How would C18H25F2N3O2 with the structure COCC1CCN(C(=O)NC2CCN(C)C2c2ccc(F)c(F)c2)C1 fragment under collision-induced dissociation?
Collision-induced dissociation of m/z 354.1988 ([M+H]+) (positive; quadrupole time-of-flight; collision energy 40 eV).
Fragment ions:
S [30-100%]: 116.1075, 196.0937, 239.0995
M [5-30%]: 82.0656, 84.0814, 99.0810, 142.0868, 153.0516, 165.0514, 182.0782, 194.0781
W [0-5%]: 110.0608, 112.0760, 127.0359, 133.0449, 164.0340, 167.0669, 168.0631, 182.0415, 196.0576
